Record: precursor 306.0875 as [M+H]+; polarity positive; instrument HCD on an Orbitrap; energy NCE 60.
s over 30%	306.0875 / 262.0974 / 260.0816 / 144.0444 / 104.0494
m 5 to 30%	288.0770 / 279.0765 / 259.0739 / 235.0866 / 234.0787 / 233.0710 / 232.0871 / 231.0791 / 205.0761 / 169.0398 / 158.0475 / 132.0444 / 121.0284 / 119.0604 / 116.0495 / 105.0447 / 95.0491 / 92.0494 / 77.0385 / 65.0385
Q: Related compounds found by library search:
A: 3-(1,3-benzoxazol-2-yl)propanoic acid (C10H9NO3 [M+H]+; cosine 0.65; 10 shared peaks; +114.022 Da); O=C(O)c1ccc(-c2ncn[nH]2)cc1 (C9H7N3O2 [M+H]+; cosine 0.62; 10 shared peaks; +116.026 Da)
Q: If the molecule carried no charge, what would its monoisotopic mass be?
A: 305.0800
Q: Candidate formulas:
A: C17H11N3O3 (+0.6 ppm), C14H12FN3O4 (-3.1 ppm), C12H12ClN7O (+3.4 ppm), C7H17F2N5O2S2 (+3.4 ppm), C11H12N7O2P (+4.0 ppm); 28 CHNOPSFCl formulas within 5 ppm
Q: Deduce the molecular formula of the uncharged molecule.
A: C17H11N3O3
Q: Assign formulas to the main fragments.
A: 262.0974 C16H12N3O+; 260.0816 C16H10N3O+; 104.0494 C7H6N+; 95.0491 C6H7O+; 92.0494 C6H6N+
Q: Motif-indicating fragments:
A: 77.0385 = phenyl
Q: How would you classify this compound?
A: Benzene and substituted derivatives / Benzoic acids and derivatives
Q: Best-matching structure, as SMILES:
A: O=C(O)c1cccc(Nc2ncnc3c2oc2ccccc23)c1
